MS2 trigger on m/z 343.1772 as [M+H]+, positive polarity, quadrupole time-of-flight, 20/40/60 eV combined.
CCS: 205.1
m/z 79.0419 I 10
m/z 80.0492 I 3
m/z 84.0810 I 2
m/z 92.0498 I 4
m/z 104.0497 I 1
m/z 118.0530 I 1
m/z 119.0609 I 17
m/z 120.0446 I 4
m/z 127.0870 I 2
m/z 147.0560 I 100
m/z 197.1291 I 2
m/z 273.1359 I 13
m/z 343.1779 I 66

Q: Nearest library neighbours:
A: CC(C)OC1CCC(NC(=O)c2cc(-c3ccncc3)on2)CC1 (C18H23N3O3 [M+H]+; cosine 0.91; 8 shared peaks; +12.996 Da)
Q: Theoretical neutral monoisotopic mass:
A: 342.1692
Q: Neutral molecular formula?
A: C18H22N4O3
Q: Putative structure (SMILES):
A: CC(C)C(=O)N1CCC(NC(=O)c2cc(-c3ccncc3)on2)CC1
